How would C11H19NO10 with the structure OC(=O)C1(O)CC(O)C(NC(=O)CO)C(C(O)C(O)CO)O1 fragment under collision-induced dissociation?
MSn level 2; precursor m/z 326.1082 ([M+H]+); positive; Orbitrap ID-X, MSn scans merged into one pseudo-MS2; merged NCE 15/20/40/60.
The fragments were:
65.039	64
76.039	19
121.028	100
151.039	25
167.034	34
179.034	17
197.045	28
290.088	46
